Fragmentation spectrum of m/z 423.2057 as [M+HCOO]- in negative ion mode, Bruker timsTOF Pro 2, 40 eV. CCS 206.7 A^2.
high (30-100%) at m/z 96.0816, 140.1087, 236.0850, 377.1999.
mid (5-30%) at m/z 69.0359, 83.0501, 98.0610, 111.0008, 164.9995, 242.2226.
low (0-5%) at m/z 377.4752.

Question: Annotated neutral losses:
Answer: CH2O2 (formic acid from the adduct) to 377.1999
Question: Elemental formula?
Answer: C21H31ClN2O2
Question: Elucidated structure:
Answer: C1CC(O)(C2CC2)CCN1C(=O)NC(CC(C)(C)C)c1ccc(Cl)cc1
